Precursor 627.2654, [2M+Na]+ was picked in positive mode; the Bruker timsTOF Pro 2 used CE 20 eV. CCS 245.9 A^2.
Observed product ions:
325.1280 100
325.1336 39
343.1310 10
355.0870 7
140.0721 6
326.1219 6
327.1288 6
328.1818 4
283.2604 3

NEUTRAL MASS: 302.1379
FORMULA: C15H18N4O3
FRAGMENTS: 325.1280 C15H18N4NaO3+
NAME: 3-[4-(1-ethyl-1H-1,2,3-triazole-5-carbonyl)morpholin-2-yl]phenol
SMILES: CCn1nncc1C(=O)N1CCOC(c2cccc(O)c2)C1
